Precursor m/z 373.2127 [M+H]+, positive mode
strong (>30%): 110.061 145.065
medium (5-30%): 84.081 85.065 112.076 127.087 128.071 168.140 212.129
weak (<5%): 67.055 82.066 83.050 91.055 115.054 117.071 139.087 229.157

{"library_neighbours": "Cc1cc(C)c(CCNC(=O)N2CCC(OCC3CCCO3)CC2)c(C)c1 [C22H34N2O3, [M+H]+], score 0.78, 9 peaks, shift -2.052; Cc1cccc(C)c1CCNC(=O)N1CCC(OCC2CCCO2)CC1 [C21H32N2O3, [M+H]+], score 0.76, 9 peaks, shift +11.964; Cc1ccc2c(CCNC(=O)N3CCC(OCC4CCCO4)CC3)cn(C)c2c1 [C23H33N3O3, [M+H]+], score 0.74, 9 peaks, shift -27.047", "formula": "C21H28N2O4", "fragments": "145.065 C10H9O+; 112.076 C6H10NO+; 110.061 C6H8NO+; 85.065 C5H9O+; 84.081 C5H10N+", "smiles": "Cc1oc2ccccc2c1CNC(=O)N1CCC(OCC2CCCO2)CC1", "instrument": "Bruker timsTOF Pro 2", "collision_energy": "40 eV", "ccs": "181.6"}
